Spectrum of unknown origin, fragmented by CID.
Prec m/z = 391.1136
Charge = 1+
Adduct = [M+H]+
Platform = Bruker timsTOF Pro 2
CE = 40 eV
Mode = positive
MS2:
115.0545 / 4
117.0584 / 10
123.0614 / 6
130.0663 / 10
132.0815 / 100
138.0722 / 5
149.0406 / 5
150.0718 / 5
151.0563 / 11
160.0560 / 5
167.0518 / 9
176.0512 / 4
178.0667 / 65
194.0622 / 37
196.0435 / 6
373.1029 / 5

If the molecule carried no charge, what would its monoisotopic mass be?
390.1050
Top-ranked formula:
C19H19FN2O4S
Equivalents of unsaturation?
11
In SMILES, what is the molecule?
c1cccc2c1CCN(S(=O)(=O)N1CCc3cc(F)cc(C(=O)O)c3C1)C2
Name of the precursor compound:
6-fluoro-2-(1,2,3,4-tetrahydroisoquinoline-2-sulfonyl)-1,2,3,4-tetrahydroisoquinoline-8-carboxylic acid
